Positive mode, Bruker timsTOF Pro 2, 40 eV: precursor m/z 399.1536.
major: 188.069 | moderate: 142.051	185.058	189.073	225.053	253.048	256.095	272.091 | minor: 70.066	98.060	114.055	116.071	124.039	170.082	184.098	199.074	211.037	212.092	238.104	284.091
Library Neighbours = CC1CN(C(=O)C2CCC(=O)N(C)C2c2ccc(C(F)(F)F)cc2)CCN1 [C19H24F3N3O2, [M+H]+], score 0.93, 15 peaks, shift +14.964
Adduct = [M+H]+
Neutral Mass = 398.1453
Candidate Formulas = C11H23ClF4N6O3 (+1.7 ppm), C19H21F3N2O4 (+2.5 ppm), C14H24F2N4O5S (+7.0 ppm); 146 CHNOPSFCl formulas within 10 ppm
Formula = C19H21F3N2O4
Smiles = CN1C(=O)CCC(C(=O)N2CCC(C(=O)O)C2)C1c1ccc(C(F)(F)F)cc1
